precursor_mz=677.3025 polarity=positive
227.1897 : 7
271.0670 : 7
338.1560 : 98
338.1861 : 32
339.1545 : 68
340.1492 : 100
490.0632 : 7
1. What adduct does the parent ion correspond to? [2M+Na]+
2. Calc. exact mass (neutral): 327.1583
3. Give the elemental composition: C18H21N3O3
4. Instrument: Bruker timsTOF Pro 2
5. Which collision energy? 20 eV
6. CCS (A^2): 243.0
